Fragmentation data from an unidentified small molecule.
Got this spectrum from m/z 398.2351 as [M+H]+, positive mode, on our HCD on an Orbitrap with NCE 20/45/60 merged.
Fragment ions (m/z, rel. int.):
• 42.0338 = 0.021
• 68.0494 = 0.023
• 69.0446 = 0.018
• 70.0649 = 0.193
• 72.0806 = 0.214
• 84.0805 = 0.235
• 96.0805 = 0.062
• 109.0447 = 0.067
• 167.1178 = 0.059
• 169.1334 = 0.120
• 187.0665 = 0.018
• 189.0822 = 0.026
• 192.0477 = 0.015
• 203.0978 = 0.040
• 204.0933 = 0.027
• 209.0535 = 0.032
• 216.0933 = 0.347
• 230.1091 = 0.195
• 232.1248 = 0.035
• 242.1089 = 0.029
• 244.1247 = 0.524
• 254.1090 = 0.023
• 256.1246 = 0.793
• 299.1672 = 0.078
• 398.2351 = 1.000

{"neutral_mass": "397.2278", "fragments": "256.1246 C15H15FN3+; 244.1247 C14H15FN3+; 216.0933 C12H11FN3+; 84.0805 C5H10N+; 72.0806 C4H10N+", "formula": "C22H28FN5O", "groups": "amide, tertiary amine, aniline nitrogen, benzene ring, pyrrolidine, pyrimidine, aryl fluoride", "smiles": "O=C(CN1CCCN(c2ccnc(Cc3ccc(F)cc3)n2)CC1)N1CCCC1"}
